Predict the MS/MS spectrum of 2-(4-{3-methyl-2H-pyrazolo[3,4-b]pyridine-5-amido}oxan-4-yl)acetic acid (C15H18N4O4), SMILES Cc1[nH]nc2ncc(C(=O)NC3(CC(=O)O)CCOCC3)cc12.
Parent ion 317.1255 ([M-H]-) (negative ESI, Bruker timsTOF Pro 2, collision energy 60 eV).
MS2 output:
[
132.0564 1.00
106.0402 0.22
131.0497 0.12
182.0716 0.05
146.0741 0.02
157.0548 0.02
]
CCS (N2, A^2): 188.8
